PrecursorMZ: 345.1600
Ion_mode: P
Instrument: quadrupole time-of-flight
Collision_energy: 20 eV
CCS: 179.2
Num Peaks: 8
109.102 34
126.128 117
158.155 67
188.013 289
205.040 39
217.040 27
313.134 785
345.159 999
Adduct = [M+H]+
Precursor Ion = C14H25N4O4S+
Neutral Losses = CH4O (methanol) to 313.134
Formula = C14H24N4O4S
Rdbe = 5
Smiles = COCC1(CNC(=O)c2cnn(C)c2S(N)(=O)=O)CCCCC1
Name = N-{[1-(methoxymethyl)cyclohexyl]methyl}-1-methyl-5-sulfamoyl-1H-pyrazole-4-carboxamide
